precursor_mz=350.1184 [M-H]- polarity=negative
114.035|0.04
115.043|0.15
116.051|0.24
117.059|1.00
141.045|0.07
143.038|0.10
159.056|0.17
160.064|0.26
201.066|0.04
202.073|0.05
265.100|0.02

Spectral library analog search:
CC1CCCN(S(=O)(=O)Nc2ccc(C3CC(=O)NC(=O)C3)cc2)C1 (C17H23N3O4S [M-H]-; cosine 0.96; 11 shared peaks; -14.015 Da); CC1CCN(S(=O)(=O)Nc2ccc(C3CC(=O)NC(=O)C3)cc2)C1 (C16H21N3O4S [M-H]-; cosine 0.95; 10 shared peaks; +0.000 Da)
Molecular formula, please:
C16H21N3O4S
What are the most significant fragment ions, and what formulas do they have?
160.064 C9H8N2O-, 117.059 C8H7N-, 116.051 C8H6N-
Predicted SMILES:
O=C1CC(c2ccc(NS(=O)(=O)N3CCCCC3)cc2)CC(=O)N1
Any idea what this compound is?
N-[4-(2,6-dioxopiperidin-4-yl)phenyl]piperidine-1-sulfonamide
MS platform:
Bruker timsTOF Pro 2
CE:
60 eV
CCS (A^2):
186.9
